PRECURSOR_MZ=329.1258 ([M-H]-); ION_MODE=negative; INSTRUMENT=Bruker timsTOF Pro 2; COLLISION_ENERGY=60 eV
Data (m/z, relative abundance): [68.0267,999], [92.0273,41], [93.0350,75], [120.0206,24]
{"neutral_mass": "330.1328", "formula": "C16H18N4O4", "fragments": "93.0350 C6H5O-, 92.0273 C4H2N3-, 68.0267 C2H2N3-", "rdbe": "10", "groups": "carboxylic acid, amide, benzene ring, pyrrolidine", "smiles": "O=C(O)COc1ccc(C(=O)N2CCCC2Cn2cncn2)cc1"}
